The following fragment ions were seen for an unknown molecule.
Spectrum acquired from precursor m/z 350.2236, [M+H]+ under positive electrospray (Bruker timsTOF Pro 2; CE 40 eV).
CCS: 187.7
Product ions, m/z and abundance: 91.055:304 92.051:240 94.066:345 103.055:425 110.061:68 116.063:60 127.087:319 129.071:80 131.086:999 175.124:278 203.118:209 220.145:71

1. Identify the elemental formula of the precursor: C22H28N3O+
2. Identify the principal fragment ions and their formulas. 131.086 C10H11+; 103.055 C8H7+; 94.066 C6H8N+
3. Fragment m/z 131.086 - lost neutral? C12H17N3O
4. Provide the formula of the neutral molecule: C22H27N3O
5. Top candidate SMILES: c1cccc(C2(NC(=O)C3CCCN(Cc4cccnc4)C3)CCC2)c1
